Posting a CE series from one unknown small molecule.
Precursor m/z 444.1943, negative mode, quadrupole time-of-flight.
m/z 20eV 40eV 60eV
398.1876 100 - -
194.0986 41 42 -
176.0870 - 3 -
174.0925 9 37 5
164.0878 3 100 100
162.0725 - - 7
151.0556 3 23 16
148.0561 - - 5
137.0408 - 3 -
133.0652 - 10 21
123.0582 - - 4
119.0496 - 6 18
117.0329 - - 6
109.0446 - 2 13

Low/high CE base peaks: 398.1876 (C22H25FN3O3-) / 164.0878 (C10H11FN-).
{"adduct": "[M+HCOO]-", "fragments": "398.1876 C22H25FN3O3-; 194.0986 C11H13FNO-; 174.0925 C11H12NO-; 164.0878 C10H11FN-; 133.0652 C9H9O-; 119.0496 C8H7O-; 109.0446 C7H6F-", "formula": "C22H26FN3O3", "smiles": "Cc1cc(C2CN(C(=O)NCc3ccc(OCC4CC4)nc3)CCO2)ccc1F"}
